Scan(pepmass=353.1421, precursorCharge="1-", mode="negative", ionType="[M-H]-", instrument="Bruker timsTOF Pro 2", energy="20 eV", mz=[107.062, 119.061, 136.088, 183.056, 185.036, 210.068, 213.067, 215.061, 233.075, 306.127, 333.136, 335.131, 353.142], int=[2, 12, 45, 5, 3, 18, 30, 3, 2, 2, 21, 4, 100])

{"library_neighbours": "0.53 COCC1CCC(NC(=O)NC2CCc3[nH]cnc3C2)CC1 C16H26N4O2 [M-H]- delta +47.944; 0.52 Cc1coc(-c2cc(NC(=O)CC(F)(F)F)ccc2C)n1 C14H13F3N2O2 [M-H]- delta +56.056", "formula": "C19H19FN4O2", "groups": "amide, benzene ring, pyrrolidine, imidazole, aryl fluoride", "name": "3-[5-(2-fluorophenyl)-1,3-oxazol-2-yl]-1-[2-(1H-imidazol-2-yl)pyrrolidin-1-yl]propan-1-one", "smiles": "O=C(CCc1ncc(-c2ccccc2F)o1)N1CCCC1c1ncc[nH]1"}
